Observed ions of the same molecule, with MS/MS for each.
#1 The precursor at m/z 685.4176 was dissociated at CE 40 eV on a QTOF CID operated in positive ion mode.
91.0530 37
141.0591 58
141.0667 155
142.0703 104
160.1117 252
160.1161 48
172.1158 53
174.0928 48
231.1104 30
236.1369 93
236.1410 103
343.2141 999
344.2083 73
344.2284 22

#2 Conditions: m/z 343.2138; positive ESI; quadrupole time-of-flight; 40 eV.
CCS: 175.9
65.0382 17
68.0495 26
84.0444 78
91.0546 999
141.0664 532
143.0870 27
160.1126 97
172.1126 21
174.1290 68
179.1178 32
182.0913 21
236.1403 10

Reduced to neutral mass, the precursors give 342.2052 from 685.4176 as [2M+H]+, 342.2065 from 343.2138 as [M+H]+.
FORMULA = C19H26N4O2
FRAGMENTS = from the [M+H]+ precursor, 174.1290 C12H16N+, 160.1126 C11H14N+, 141.0664 C6H9N2O2+, 91.0546 C7H7+
SMILES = CN(CC1CCN(Cc2ccccc2)C1)c1cc(=O)n(C)c(=O)n1C
NAME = 6-{[(1-benzylpyrrolidin-3-yl)methyl](methyl)amino}-1,3-dimethyl-1,2,3,4-tetrahydropyrimidine-2,4-dione
